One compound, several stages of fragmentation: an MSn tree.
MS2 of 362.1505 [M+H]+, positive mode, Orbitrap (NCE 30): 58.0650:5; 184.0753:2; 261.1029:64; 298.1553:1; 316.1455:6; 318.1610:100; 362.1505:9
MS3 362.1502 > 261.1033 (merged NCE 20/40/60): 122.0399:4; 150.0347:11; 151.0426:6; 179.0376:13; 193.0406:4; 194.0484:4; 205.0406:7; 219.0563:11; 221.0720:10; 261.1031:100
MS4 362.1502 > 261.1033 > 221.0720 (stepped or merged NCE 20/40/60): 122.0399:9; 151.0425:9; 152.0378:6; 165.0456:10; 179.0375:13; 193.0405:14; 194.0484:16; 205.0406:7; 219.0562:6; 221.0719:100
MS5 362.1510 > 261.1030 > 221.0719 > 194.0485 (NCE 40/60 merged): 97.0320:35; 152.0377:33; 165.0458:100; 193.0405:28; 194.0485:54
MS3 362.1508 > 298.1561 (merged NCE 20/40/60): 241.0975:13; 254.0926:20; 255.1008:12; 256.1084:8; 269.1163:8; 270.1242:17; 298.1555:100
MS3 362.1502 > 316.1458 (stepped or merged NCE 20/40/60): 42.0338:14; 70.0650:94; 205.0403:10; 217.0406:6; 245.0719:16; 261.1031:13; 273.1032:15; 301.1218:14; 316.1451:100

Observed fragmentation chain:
C18H21FN3O4+ -(C4H7NO2)-> C14H14FN2O2+ -(C3H4)-> C11H10FN2O2+ -(C2H3)-> C9H7FN2O2+
C18H21FN3O4+ -(CH2O2)-> C17H19FN3O2+
Question: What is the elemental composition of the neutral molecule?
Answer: C18H20FN3O4
Question: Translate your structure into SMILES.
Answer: CC1COc2c(N3CCN(C)CC3)c(F)cc3c(=O)c(C(=O)O)cn1c23
Question: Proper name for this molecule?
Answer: Levofloxacin
Question: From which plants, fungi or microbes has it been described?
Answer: Streptomyces hygroscopicus
